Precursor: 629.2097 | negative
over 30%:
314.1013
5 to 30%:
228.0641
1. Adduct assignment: [2M-H]-
2. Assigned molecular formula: C15H16F3NO3
3. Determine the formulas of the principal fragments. 314.1013 C15H15F3NO3-; 228.0641 C11H9F3NO-
4. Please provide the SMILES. CC(CNC(=O)C1CC1c1ccc(C(F)(F)F)cc1)C(=O)O
5. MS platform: Bruker timsTOF Pro 2
6. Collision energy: 40 eV
7. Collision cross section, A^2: 227.3
